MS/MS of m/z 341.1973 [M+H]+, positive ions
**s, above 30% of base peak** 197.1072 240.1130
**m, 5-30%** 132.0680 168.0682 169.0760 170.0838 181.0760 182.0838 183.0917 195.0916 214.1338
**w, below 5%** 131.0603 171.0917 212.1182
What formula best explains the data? C19H24N4O2
Q: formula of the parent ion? C19H25N4O2+
Which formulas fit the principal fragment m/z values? 240.1130 C14H14N3O+; 197.1072 C13H13N2+; 169.0760 C11H9N2+
Top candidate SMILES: O=C(NCC1CCCO1)N1CCC(c2ccc3cccnc3n2)CC1
Which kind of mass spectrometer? Orbitrap ID-X
CE: NCE 60
